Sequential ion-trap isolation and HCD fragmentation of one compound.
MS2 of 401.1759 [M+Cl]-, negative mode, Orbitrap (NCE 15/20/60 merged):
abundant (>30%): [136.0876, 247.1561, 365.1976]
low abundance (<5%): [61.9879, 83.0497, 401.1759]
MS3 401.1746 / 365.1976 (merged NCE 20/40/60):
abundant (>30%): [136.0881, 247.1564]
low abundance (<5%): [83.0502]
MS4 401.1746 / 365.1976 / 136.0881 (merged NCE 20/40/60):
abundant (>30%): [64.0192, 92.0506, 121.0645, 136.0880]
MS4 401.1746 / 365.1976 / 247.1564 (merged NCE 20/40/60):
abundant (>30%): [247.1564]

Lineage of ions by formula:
C21H26ClN4O2-, minus ClH gives C21H25N4O2-, minus C14H15NO2 gives C7H10N3-
C21H26ClN4O2-, minus ClH gives C21H25N4O2-, minus C8H6O gives C13H19N4O-
Formula: C21H26N4O2
Smiles: Cn1nc2c(c1NC(=O)C1CCCN(C(=O)Cc3ccccc3)C1)CCC2
